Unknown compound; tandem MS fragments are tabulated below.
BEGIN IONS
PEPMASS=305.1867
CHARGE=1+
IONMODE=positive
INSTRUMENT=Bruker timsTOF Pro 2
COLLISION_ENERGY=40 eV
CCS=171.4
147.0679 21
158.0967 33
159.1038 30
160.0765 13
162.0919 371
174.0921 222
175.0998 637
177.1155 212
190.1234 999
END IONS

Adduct [M+H]+ -> M = 305.1867 - 1.0073 = 304.1794 Da
Formula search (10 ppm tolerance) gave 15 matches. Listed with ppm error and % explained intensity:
C17H24N2O3 +2.4 ppm, 98%
C11H25N6O2P +5.8 ppm, 48%
C10H21FN8O2 +7.5 ppm, 84%
C12H22F2N6O -9.5 ppm, 34%
Fragment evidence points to C17H24N2O3; deviation +2.4 ppm, 7 rings plus double bonds.
Sub-formulas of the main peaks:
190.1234 C12H16NO+, loss of C5H9NO2
177.1155 C11H15NO+, loss of C6H10NO2
175.0998 C11H13NO+, loss of C6H12NO2
174.0921 C11H12NO+, loss of C6H13NO2
162.0919 C10H12NO+, loss of C7H13NO2
158.0967 C11H12N+, loss of C6H13NO3
Cleaved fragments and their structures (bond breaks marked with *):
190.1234 *CN1CCCc2c(C)ccc(OC)c21
177.1155 *N1CCCc2c(C)ccc(OC)c21
175.0998 *N1CCCc2c(C)ccc(OC)c21
174.0921 *N1CCCc2c(C)ccc(OC)c21
Identified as COc1ccc(C)c2c1N(CC(=O)N1CCOCC1)CCC2 (molecular formula C17H24N2O3).
